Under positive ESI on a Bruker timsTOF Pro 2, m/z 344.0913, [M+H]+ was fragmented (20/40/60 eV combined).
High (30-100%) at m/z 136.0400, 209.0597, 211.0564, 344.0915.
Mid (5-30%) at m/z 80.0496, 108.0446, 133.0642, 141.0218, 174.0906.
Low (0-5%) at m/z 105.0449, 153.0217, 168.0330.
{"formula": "C16H14ClN5O2", "fragments": "136.0400 C7H6NO2+; 108.0446 C6H6NO+; 105.0449 C6H5N2+; 80.0496 C5H6N+", "groups": "amide; benzene ring; pyridine; aryl chloride", "smiles": "c1(=O)[nH]c(C)ccc1C(=O)Nc1ccc(-c2n[nH]c(C)n2)c(Cl)c1"}
